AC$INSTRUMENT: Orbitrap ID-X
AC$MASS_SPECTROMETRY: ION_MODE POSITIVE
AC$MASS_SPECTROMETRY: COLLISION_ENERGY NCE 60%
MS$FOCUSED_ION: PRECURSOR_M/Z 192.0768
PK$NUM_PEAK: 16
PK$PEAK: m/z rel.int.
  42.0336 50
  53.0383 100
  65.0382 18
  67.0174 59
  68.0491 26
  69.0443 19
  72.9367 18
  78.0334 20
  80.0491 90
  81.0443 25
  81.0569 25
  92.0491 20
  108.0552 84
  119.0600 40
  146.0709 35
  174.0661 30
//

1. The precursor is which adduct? [M+H]+
2. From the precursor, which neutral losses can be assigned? H2O (water) to 174.0661, CH2O2 (formic acid (or H2O + CO)) to 146.0709
3. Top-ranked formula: C9H9N3O2
4. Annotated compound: 5,7-dimethylpyrazolo[1,5-a]pyrimidine-6-carboxylic acid
5. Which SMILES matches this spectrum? Cc1nc2ccnn2c(C)c1C(=O)O
